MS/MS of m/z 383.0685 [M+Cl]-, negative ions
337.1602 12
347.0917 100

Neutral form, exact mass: 348.0989
Formula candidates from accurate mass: C16H17ClN4O3 (+0.5 ppm), C14H21FN2O3S2 (+3.8 ppm), C15H22Cl2N2O3 (-4.7 ppm), C10H17F4N4O3P (+4.8 ppm); 54 CHNOPSFCl formulas within 5 ppm
Composition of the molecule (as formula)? C16H17ClN4O3
Major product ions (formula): 347.0917 C16H16ClN4O3-
Structure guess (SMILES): COCC(=O)N1CCc2cc(NC(=O)Cn3cc(Cl)cn3)ccc21
Instrument: Orbitrap ID-X
Energy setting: NCE 15
